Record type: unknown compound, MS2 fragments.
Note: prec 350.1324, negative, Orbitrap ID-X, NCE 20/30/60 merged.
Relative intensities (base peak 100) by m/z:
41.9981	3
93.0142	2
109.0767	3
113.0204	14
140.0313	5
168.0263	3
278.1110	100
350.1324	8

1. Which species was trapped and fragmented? [M-H]-
2. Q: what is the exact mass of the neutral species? 351.1394
3. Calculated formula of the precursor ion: C17H18F2N3O3-
4. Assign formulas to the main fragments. 278.1110 C14H14F2N3O-, 168.0263 C8H4F2NO-, 140.0313 C7H4F2N-, 113.0204 C6H3F2-, 41.9981 CNO-
5. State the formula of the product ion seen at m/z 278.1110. C14H14F2N3O-
6. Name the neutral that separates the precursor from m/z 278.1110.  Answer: C3H4O2
7. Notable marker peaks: 41.9981 = cyanate
8. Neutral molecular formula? C17H19F2N3O3
9. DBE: 9
10. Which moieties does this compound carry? carboxylic acid, amide, benzene ring, pyrazole, aryl fluoride
11. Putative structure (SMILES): Cc1nn(C)c(C)c1C(=O)N(CCC(=O)O)Cc1ccc(F)c(F)c1
12. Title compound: 3-{N-[(3,4-difluorophenyl)methyl]-1-(1,3,5-trimethyl-1H-pyrazol-4-yl)formamido}propanoic acid
